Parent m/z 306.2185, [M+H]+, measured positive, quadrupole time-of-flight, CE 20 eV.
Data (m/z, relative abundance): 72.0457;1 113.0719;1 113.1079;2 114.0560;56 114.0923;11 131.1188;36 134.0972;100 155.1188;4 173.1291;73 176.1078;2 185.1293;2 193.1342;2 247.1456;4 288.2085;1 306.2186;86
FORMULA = C17H27N3O2
SMILES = Cc1cc(C)cc(NCCC(=O)NCCC(=O)NC(C)C)c1
